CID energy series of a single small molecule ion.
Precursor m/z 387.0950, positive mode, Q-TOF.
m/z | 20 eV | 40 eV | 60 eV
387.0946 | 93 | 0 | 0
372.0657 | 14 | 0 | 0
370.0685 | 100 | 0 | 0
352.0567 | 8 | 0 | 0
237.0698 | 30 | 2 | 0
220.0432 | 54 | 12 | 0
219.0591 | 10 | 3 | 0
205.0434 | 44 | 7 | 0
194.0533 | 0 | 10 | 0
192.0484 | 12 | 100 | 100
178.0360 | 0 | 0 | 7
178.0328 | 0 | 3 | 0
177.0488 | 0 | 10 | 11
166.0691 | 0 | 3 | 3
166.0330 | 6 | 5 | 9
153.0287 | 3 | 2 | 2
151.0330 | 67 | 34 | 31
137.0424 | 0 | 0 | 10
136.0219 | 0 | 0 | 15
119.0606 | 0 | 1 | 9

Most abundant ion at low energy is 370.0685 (C18H16N3O2S2+); at high energy it is 192.0484 (C10H10NOS+).
1. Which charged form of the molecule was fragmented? [M+H]+
2. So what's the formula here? C18H18N4O2S2
3. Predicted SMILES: c1ccc2[nH]c(SC(C)C(=O)Nc3sc4c(c3C(N)=O)CCC4)nc2c1
